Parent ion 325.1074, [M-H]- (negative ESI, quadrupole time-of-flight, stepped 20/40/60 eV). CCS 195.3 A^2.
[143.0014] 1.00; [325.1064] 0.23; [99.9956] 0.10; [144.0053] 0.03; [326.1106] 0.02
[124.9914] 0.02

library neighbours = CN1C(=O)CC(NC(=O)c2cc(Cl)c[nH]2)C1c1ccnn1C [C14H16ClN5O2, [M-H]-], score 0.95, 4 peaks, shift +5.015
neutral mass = 326.1146
candidate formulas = C14H19ClN4O3 (+0.3 ppm), C14H27ClO2S2 (+1.8 ppm), C20H14N4O (-6.4 ppm); 61 CHNOPSFCl formulas within 10 ppm
formula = C14H19ClN4O3
precursor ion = C14H18ClN4O3-
smiles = CC(=O)N1CCN(C(=O)CCNC(=O)c2cc(Cl)c[nH]2)CC1
